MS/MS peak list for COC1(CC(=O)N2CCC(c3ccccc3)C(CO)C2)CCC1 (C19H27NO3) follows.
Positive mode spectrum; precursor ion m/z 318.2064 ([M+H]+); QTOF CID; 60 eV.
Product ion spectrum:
91.0545 100 C7H7+
105.0700 8 C8H9+
115.0546 18 C9H7+
117.0694 17 C9H9+
127.0541 7 C10H7+
128.0623 25 C10H8+
129.0700 32 C10H9+
141.0703 9 C11H9+
142.0780 14 C11H10+
CCS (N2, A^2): 177.2
